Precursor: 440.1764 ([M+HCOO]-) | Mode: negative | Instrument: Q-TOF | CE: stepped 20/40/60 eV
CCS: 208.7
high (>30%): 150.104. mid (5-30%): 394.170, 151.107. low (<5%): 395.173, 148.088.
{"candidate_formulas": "C21H25N5OS (+0.5 ppm), C13H26F5N5OS (+0.9 ppm), C14H29ClF3N3O4 (-4.2 ppm), C13H23F6N5O2 (+6.6 ppm); 83 CHNOPSFCl formulas within 10 ppm", "formula": "C21H25N5OS", "name": "N-[1-(4-methyl-2-phenyl-1,3-thiazol-5-yl)ethyl]-4-(1H-pyrazol-5-yl)piperidine-1-carboxamide", "smiles": "Cc1nc(-c2ccccc2)sc1C(C)NC(=O)N1CCC(c2ccn[nH]2)CC1"}
